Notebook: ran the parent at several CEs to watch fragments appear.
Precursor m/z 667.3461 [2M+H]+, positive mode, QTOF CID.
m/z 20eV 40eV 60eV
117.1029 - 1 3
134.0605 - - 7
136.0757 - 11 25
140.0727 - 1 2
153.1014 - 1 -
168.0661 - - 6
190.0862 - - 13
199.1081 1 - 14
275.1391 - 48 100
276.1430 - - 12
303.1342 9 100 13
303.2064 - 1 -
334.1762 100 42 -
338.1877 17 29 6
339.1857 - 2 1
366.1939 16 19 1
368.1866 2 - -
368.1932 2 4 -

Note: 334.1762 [C17H24N3O4+] is the top peak at low CE, replaced by 275.1391 [C15H19N2O3+] once the energy is high.
Q: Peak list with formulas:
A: 334.1762 C17H24N3O4+; 303.1342 C16H19N2O4+; 275.1391 C15H19N2O3+; 199.1081 C9H15N2O3+; 190.0862 C11H12NO2+; 136.0757 C8H10NO+
Q: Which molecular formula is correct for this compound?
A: C17H23N3O4
Q: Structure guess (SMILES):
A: CCN(CC(=O)NC)C(=O)C1CC(=O)N(c2ccc(OC)cc2)C1
